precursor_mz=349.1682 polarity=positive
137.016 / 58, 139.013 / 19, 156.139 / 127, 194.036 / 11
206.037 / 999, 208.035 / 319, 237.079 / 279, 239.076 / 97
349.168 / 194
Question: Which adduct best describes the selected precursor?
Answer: [M+H]+
Question: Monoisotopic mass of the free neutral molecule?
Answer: 348.1605
Question: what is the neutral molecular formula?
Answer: C19H25ClN2O2
Question: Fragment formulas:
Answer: 237.079 C12H14ClN2O+, 206.037 C11H9ClNO+, 156.139 C9H18NO+
Question: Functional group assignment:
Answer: alcohol, tertiary amine, benzene ring, aryl chloride
Question: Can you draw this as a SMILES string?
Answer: C1C(C)CCC1(CO)N(C)Cc1nc(C)c(-c2ccc(Cl)cc2)o1
Question: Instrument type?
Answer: Bruker timsTOF Pro 2
Question: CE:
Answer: 20 eV
Question: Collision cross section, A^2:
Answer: 191.9
